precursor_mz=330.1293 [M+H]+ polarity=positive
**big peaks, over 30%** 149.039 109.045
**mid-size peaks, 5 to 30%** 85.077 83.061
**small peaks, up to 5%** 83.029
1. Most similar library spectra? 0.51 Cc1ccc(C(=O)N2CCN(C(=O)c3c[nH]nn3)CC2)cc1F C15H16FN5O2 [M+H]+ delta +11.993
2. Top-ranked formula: C14H20FN3O3S
3. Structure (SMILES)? CN(C)S(=O)(=O)N1CCN(C(=O)Cc2ccccc2F)CC1
4. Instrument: Bruker timsTOF Pro 2
5. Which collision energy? 40 eV
6. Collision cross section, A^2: 169.2
